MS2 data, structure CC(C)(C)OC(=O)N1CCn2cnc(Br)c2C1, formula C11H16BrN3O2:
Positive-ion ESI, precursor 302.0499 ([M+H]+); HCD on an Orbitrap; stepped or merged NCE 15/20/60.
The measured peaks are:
**abundant (>30%)** 158.955 201.997 245.987
**less abundant (5-30%)** 44.049 223.944 302.050
**low abundance (<5%)** 97.076 131.944
